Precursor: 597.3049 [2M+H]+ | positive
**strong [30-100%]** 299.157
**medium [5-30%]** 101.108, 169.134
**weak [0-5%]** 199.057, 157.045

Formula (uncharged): C15H20F2N2O2
Annotate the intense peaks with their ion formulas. 299.157 C15H21F2N2O2+, 169.134 C9H17N2O+, 101.108 C5H13N2+
Proposed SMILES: C1(C)CN(C(=O)CCCOc2ccc(F)cc2F)CCN1
Which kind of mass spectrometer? Bruker timsTOF Pro 2
CE: stepped 20/40/60 eV
CCS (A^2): 236.7
